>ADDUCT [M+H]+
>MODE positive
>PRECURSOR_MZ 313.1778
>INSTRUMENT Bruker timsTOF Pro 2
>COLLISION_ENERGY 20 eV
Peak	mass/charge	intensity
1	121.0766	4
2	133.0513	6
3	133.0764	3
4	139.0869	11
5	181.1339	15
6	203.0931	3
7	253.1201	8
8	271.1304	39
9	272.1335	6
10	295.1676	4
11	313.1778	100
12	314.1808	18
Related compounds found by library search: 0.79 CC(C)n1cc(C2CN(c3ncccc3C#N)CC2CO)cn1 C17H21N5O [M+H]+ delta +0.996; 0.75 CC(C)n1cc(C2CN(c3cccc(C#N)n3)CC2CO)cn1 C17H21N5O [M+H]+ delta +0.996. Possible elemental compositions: C13H29FN2OS2 (0.0 ppm), C16H20N6O (+2.1 ppm), C12H28N2O5S (-4.4 ppm); 31 CHNOPSFCl formulas within 10 ppm. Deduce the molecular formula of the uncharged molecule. C16H20N6O. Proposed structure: CC(C)n1cc(C2CN(c3nccnc3C#N)CC2CO)cn1.
